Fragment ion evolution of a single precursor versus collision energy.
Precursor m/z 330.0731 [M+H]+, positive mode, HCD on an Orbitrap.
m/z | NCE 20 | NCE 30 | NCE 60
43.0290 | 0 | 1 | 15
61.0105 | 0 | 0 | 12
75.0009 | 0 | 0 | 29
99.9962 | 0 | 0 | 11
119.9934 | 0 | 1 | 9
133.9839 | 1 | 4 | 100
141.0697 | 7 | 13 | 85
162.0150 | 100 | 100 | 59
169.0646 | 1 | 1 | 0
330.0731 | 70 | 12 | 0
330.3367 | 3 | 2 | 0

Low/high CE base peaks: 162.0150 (C4H8N3S2+) / 133.9839 (C2H4N3S2+).
Question: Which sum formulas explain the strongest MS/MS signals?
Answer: 162.0150 C4H8N3S2+, 141.0697 C11H9+, 133.9839 C2H4N3S2+, 99.9962 C2H2N3S+, 61.0105 C2H5S+
Question: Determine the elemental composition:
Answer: C16H15N3OS2
Question: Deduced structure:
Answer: n1nc(NC(=O)Cc2cccc3ccccc23)sc1SCC
